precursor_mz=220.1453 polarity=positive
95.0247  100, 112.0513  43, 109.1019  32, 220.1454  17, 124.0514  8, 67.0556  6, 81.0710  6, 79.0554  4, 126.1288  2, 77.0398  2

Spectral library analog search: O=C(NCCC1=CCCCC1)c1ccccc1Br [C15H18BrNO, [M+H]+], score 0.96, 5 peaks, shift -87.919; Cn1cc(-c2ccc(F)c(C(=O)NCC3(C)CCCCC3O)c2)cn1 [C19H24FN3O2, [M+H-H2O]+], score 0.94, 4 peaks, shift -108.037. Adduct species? [M+H-CH3OH]+. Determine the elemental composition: C13H21N3O2. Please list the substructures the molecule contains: amide, methoxy, pyrazole. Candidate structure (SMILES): C1CC(CNC(=O)c2cc[nH]n2)(OC)CCC1C. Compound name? N-[(1-methoxy-4-methylcyclohexyl)methyl]-1H-pyrazole-3-carboxamide. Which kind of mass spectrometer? Bruker timsTOF Pro 2. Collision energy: 20/40/60 eV combined. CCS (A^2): 149.8.
